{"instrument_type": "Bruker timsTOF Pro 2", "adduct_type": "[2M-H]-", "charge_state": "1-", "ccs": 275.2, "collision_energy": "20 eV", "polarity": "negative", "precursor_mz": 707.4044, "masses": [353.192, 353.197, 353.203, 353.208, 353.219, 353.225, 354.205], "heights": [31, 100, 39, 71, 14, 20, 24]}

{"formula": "C20H26N4O2"}
